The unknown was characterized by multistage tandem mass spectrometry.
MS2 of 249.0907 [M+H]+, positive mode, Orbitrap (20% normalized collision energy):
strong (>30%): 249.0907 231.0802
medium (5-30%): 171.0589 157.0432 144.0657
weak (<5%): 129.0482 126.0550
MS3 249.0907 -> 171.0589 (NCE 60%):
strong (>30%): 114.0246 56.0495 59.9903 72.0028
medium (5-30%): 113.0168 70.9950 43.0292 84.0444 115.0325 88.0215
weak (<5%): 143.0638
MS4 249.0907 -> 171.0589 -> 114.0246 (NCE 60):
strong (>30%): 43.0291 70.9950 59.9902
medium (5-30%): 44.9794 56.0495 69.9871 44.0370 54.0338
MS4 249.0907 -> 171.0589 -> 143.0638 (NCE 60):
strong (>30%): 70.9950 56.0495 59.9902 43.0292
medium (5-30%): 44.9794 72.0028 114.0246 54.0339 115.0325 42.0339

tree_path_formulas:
C9H17N2O4S+ -(C2H6O3)-> C7H11N2OS+ -(C3H5O)-> C4H6N2S+
C9H17N2O4S+ -(C2H6O3)-> C7H11N2OS+ -(CO)-> C6H11N2S+
formula: C9H16N2O4S
class: Organooxygen compounds / Carbohydrates and carbohydrate conjugates
smiles: CCNC1=NC2C(OC(CO)C(O)C2O)S1
name: 2-(Ethylamino)-5-(hydroxymethyl)-5,6,7,7a-tetrahydro-3aH-pyrano[3,2-d][1,3]thiazole-6,7-diol
